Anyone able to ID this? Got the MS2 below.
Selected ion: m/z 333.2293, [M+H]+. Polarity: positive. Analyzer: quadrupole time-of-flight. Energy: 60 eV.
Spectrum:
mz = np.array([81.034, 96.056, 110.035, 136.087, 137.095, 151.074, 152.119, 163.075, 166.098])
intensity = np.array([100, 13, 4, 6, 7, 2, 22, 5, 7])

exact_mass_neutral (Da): 332.2212. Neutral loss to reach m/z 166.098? C10H17NO. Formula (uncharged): C18H28N4O2. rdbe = 7. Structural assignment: CN(Cc1ccoc1)C(=O)Nc1cc(C(C)(C)C)nn1C(C)(C)C.
